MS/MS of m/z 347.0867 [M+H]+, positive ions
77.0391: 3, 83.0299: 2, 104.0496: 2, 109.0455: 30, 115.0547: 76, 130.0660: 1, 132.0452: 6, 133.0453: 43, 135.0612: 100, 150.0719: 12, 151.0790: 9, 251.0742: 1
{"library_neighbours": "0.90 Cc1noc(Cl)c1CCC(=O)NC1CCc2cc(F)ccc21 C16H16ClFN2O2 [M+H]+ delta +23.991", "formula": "C17H15FN2O3S", "fragments": "150.0719 C9H9FN+; 135.0612 C9H8F+; 133.0453 C9H6F+; 115.0547 C9H7+; 109.0455 C7H6F+", "rdbe": "11", "groups": "sulfonamide; benzene ring; aryl fluoride", "smiles": "C1(NS(=O)(=O)Cc2noc3ccccc23)(c2ccccc2F)CC1", "instrument": "Bruker timsTOF Pro 2", "collision_energy": "40 eV", "ccs": "171.1"}
